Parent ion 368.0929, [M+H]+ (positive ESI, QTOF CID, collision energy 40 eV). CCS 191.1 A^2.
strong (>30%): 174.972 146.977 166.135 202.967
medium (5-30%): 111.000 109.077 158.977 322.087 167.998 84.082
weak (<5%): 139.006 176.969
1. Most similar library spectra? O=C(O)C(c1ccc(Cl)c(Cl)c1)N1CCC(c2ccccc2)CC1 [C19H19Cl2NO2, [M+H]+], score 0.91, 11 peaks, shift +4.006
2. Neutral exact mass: 367.0854
3. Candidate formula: C17H19Cl2N3O2
4. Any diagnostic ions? 84.082 = tetrahydropyridinium (piperidine type)
5. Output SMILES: Cn1nccc1C1CCN(C(C(=O)O)c2ccc(Cl)c(Cl)c2)CC1
